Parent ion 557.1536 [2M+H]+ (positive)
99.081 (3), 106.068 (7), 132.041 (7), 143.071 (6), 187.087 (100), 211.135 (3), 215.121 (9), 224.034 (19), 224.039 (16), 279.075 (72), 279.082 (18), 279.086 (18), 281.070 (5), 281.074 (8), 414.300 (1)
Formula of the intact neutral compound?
C13H14N2O3S
Deduce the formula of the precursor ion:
C26H29N4O6S2+
Exercise: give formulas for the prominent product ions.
224.039 C10H10NO3S+, 187.087 C11H11N2O+
Structural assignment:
C#CCNC(=O)c1ccc(N2CCCS2(=O)=O)cc1
Instrument:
Bruker timsTOF Pro 2
Collision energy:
stepped 20/40/60 eV
Collision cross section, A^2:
218.8
